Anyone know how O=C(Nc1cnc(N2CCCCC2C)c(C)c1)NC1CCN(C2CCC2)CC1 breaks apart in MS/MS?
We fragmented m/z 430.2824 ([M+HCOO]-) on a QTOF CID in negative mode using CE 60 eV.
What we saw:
<pre>
121.0643 (0.255),
132.0566 (0.021) C7H6N3-,
147.0802 (0.576),
161.0959 (0.039),
204.1510 (1.000) C12H18N3-
</pre>
